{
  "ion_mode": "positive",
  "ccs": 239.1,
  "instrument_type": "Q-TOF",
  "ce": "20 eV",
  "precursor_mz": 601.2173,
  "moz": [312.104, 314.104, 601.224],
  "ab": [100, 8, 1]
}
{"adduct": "[2M+Na]+", "formula": "C16H19NO2S", "precursor_ion": "C32H38N2NaO4S2+"}
